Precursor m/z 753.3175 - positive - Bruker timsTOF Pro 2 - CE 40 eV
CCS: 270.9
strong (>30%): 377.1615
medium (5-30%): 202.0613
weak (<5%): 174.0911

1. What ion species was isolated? [2M+H]+
2. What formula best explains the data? C21H20N4O3
3. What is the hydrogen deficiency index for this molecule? 14
4. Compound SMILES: Cn1cc(-n2cc(C(=O)N3Cc4ccc(O)cc4C4(CC4)C3)ccc2=O)cn1
